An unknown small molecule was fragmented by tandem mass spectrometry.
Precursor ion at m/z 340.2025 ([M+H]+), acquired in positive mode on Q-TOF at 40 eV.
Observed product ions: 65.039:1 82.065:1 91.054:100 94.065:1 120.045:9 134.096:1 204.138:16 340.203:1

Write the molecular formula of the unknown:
C20H25N3O2
Elucidated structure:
Cc1cncc(C(=O)NC2CN(Cc3ccccc3)CCC2CO)c1
